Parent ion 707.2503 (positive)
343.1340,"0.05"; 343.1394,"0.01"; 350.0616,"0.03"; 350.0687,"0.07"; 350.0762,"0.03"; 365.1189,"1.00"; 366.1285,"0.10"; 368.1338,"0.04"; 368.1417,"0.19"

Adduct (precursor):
[2M+Na]+
What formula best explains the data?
C15H17F3N4O2
Which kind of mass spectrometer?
Bruker timsTOF Pro 2
Collision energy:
20 eV
CCS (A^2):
257.1
